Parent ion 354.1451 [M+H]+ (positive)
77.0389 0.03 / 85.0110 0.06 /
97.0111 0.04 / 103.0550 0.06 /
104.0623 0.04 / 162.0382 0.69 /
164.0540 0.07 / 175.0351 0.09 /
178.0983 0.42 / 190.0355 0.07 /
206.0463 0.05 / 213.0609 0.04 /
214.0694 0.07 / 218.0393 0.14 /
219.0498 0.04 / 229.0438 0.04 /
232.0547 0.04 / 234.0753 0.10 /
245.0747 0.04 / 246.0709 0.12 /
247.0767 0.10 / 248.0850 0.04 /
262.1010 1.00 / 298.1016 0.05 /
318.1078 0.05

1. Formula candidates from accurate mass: C13H24ClF4NO3 (-0.7 ppm), C11H20F5N3O4 (+1.2 ppm), C17H21F2N3OS (+1.4 ppm), C12H16F5N7 (-2.6 ppm), C14H22ClF6N (+9.4 ppm); 67 CHNOPSFCl formulas within 10 ppm
2. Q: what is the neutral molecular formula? C17H21F2N3OS
3. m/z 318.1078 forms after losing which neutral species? CH5F
4. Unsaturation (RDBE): 8
5. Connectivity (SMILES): CCc1n[nH]c(=O)c(-c2nc(C3CCC(F)(F)CC3)cs2)c1CC
6. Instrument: Bruker timsTOF Pro 2
7. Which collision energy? 60 eV
8. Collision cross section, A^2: 182.2
